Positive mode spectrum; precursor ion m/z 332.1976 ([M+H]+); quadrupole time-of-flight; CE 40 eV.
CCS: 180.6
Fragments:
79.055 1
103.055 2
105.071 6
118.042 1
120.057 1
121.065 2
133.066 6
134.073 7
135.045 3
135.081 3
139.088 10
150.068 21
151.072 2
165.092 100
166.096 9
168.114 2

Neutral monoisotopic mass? 331.1896
Precursor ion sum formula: C18H26N3O3+
Formula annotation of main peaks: 165.092 C10H13O2+; 150.068 C7H8N3O+; 139.088 C7H11N2O+; 135.081 C9H11O+; 134.073 C7H8N3+; 133.066 C9H9O+; 105.071 C8H9+
Annotation, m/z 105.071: C8H9+
Which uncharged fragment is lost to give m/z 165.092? C8H13N3O
Which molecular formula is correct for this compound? C18H25N3O3
Degrees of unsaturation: 8
Which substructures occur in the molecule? methoxy, secondary amine, benzene ring, imidazole
SMILES: COc1ccc(C(C)NCC2CCOC2c2ncc[nH]2)cc1OC
